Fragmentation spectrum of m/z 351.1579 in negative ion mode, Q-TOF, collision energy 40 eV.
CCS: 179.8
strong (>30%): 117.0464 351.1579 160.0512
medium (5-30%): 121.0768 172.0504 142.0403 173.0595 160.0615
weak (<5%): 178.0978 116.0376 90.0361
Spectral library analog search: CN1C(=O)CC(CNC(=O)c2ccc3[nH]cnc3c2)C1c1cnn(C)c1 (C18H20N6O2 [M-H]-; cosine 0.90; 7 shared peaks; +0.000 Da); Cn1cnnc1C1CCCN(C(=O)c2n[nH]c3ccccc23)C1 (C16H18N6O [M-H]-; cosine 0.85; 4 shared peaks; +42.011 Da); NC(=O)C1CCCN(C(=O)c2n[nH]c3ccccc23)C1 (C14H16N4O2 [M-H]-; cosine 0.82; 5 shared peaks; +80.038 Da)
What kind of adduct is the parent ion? [M-H]-
Formula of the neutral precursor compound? C18H20N6O2
Any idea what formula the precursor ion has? C18H19N6O2-
What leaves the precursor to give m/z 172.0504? C9H13N3O
Best-matching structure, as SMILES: CN1C(=O)CC(CNC(=O)c2cccc3[nH]cnc23)C1c1cnn(C)c1
